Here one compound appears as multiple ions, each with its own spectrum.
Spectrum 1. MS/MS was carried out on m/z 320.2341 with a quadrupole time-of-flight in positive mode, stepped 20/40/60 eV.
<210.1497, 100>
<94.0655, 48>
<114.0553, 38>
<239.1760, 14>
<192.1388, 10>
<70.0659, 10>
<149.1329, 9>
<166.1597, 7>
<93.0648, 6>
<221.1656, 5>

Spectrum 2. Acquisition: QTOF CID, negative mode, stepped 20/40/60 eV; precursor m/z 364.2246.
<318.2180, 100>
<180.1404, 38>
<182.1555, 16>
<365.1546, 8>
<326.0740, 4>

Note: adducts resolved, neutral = 319.2268 from 320.2341 as [M+H]+, 319.2264 from 364.2246 as [M+HCOO]-.
- From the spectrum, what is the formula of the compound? C18H29N3O2
- Write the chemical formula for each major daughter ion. from the [M+H]+ precursor, 239.1760 C13H23N2O2+, 210.1497 C12H20NO2+, 192.1388 C12H18NO+, 94.0655 C6H8N+, 70.0659 C4H8N+
- SMILES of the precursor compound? CC1CCC(O)C(C2CCCN2C(=O)NCc2cccn2C)C1
